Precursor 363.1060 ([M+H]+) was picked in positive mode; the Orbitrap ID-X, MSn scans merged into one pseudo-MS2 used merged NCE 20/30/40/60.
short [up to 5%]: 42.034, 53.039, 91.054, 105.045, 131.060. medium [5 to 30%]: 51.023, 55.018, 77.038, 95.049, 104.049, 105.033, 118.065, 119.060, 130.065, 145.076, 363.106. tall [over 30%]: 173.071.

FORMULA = C17H13F3N4O2
SMILES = FC(F)(F)c1cc(C(=O)NCCc2nnc(-c3ccccc3)o2)ccn1
